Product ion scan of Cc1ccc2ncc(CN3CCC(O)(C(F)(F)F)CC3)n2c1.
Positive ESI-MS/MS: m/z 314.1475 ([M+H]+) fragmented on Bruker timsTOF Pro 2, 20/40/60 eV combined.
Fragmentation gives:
> 30 %: m/z 314.148 [C15H19F3N3O+]; 133.077 [C8H9N2+]; 182.079 [C7H11F3NO+]
5–30 %: m/z 132.063 [C6H8F2N+]; 92.050 [C6H6N+]; 152.068 [C6H9F3N+]
≤ 5 %: m/z 146.084 [C9H10N2+]; 147.091 [C9H11N2+]
Collision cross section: 169.3
